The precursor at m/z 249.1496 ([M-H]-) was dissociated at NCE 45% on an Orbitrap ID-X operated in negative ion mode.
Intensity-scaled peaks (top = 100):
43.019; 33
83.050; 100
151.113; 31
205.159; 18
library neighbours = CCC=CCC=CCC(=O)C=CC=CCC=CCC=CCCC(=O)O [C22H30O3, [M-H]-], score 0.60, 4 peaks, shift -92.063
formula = C15H22O3
fragments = 205.159 C14H21O-; 151.113 C10H15O-; 83.050 C5H7O-; 43.019 C2H3O-
neutral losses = CO2 (carbon dioxide) to 205.159
class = Prenol lipids / Sesquiterpenoids
np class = Terpenoids > Sesquiterpenoids > Eudesmane sesquiterpenoids
groups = carboxylic acid, alcohol
smiles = C=C(C(=O)O)C1CC2=C(C)CCCC2(C)CC1O
name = 2-[(2R,3S,4aR)-3-hydroxy-4a,8-dimethyl-2,3,4,5,6,7-hexahydro-1H-naphthalen-2-yl]prop-2-enoic acid
reported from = Neopallasia pectinata, Artemisia pectinata
